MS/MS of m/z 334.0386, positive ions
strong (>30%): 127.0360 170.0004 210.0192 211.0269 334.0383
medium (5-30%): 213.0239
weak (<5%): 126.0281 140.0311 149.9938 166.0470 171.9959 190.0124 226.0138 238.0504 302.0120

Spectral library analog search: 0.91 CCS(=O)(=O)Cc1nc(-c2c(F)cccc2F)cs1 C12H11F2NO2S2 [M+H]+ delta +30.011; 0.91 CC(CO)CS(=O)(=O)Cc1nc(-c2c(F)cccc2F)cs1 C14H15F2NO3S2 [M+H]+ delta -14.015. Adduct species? [M+H]+. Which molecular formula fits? C13H13F2NO3S2. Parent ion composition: C13H14F2NO3S2+. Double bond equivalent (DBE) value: 7. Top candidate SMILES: COCCS(=O)(=O)Cc1nc(-c2c(F)cccc2F)cs1. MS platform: Bruker timsTOF Pro 2. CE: 20/40/60 eV combined. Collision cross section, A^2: 165.4.
